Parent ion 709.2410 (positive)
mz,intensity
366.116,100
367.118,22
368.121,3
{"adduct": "[2M+Na]+", "formula": "C14H16F3N5O2", "rdbe": "8", "instrument": "Bruker timsTOF Pro 2", "collision_energy": "20/40/60 eV combined", "ccs": "258.5"}
